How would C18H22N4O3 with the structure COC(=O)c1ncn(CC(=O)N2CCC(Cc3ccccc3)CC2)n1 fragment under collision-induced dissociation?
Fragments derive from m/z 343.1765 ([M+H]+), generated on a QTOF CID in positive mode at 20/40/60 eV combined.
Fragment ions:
strong (>30%): 343.177 311.151 174.129
medium (5-30%): 216.139 200.108 188.144 129.071 91.055 82.066
weak (<5%): 283.156 269.137 157.102 155.086 131.086 117.071 96.081
